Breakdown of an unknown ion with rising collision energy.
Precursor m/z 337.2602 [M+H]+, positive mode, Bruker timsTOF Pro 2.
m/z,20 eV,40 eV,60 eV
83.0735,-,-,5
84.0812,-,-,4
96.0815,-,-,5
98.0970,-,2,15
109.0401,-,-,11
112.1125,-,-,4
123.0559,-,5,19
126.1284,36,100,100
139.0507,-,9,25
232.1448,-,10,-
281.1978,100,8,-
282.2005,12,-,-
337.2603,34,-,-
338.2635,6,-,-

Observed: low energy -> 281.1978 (C14H25N4O2+) base peak; high energy -> 126.1284 (C8H16N+) base peak.
formula: C18H32N4O2
smiles: CN1CCC(C)(CNCc2c(C(=O)OC(C)(C)C)cnn2C)CC1
